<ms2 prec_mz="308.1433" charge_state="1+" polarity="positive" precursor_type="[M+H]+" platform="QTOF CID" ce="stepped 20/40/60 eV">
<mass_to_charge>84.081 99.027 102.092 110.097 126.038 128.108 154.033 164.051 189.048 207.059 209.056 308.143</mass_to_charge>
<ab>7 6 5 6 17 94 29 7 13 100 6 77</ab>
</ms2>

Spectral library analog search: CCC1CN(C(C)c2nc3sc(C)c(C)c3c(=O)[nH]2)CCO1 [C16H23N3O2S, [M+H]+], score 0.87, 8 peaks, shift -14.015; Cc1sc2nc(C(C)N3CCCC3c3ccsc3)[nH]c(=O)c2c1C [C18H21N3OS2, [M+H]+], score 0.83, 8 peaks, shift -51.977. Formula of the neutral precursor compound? C15H21N3O2S. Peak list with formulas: 207.059 C10H11N2OS+, 189.048 C10H9N2S+, 128.108 C7H14NO+, 110.097 C7H12N+, 84.081 C5H10N+. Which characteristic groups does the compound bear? alcohol, tertiary amine, piperidine, thiophene, pyrimidine. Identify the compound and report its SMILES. Cc1sc2nc(C(C)N3CCCC(O)C3)[nH]c(=O)c2c1C.
